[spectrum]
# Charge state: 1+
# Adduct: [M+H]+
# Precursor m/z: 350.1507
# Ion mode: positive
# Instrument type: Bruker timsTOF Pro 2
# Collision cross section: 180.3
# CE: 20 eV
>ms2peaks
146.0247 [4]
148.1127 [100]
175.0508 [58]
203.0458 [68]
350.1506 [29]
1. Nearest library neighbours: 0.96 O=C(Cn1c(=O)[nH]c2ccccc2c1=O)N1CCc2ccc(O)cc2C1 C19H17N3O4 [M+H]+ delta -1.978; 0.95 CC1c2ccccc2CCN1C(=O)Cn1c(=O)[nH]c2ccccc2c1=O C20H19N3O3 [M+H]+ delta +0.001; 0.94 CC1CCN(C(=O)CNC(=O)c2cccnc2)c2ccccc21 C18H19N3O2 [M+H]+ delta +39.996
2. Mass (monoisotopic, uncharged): 349.1426
3. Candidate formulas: C20H19N3O3 (+2.2 ppm), C8H19F4N9S (+4.0 ppm), C11H24N7O2PS (-4.5 ppm), C16H23F3NO2P (+4.5 ppm), C15H25FNO5P (-5.8 ppm); 64 CHNOPSFCl formulas within 10 ppm
4. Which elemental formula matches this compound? C20H19N3O3
5. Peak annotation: 203.0458 C10H7N2O3+; 175.0508 C9H7N2O2+; 148.1127 C10H14N+
6. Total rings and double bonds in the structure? 13
7. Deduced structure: C1(C)Cc2ccccc2CN1C(=O)Cn1c(=O)[nH]c2ccccc2c1=O
